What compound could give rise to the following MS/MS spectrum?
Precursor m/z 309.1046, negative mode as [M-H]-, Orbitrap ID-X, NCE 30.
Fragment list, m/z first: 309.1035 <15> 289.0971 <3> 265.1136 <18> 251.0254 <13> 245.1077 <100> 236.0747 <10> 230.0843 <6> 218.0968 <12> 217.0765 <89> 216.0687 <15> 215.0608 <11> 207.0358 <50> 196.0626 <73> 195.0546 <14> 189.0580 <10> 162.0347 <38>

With [M-H]- as the ion type, we get M = 309.1046 + 1.0073 = 310.1119.
Candidate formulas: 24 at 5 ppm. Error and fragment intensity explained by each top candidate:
C9H17F2N6O2P 0.0 ppm, 89%
C8H13F3N8O2 +1.7 ppm, 93%
C10H19FN4O4S +2.5 ppm, 84%
C15H16F2N2O3 -3.3 ppm, 97%
We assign C15H16F2N2O3, which fits the MS/MS peaks best (-3.3 ppm; RDBE = 8).
Working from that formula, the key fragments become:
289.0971 C15H14FN2O3-, loss of hydrogen fluoride (FH)
265.1136 C14H15F2N2O-, loss of carbon dioxide (CO2)
245.1077 C14H14FN2O-, loss of CHFO2
The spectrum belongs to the C15H16F2N2O3 compound CCCNc1c(F)cc2c(=O)c(C(=O)O)cn(CC)c2c1F.
